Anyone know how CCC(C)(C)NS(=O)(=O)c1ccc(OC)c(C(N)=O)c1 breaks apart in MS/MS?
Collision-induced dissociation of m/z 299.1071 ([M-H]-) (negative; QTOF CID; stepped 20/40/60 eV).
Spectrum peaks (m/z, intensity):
[299.1076,0.782]
[256.1014,1.000]
[226.0916,0.318]
[226.0547,0.041]
[212.0385,0.140]
[198.9942,0.021]
[155.9884,0.055]
[150.0592,0.210]
[139.9933,0.133]
[135.0322,0.123]
[108.0220,0.028]
[93.0347,0.029]
[92.0273,0.039]
[76.0319,0.033]
Collision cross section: 171.2
